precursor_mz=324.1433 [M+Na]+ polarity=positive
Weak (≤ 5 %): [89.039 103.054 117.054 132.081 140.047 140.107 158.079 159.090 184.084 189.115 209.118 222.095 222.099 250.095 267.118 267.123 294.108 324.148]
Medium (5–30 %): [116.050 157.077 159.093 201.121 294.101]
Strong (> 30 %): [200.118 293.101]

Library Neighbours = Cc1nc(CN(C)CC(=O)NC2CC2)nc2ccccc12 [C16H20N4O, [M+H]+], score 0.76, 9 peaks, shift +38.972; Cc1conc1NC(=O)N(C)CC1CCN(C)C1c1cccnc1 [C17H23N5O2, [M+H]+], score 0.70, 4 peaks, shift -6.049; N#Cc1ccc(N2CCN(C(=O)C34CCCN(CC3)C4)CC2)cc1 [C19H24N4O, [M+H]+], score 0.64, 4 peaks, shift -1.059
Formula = C15H19N5O2
Fragments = 293.101 C14H14N4NaO2+; 200.118 C12H14N3+; 157.077 C10H9N2+
Neutral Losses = CH5N (methylamine) to 293.101
Smiles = CNC(=O)NC(=O)CN(C)Cc1nc(C)c2ccccc2n1
Name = 3-methyl-1-(2-{methyl[(4-methylquinazolin-2-yl)methyl]amino}acetyl)urea
Instrument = Bruker timsTOF Pro 2
Collision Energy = stepped 20/40/60 eV
Ccs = 181.5
